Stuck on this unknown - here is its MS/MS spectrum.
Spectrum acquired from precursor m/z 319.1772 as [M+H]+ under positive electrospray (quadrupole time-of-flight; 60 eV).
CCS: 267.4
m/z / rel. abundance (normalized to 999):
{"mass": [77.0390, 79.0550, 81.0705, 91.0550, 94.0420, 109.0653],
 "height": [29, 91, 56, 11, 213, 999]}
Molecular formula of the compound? C16H22N4O3. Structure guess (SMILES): C1(n2cc(C(=O)OC)nn2)CCN(Cc2ccc(CC)o2)CC1. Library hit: methyl 1-{1-[(5-ethylfuran-2-yl)methyl]piperidin-4-yl}-1H-1,2,3-triazole-4-carboxylate.
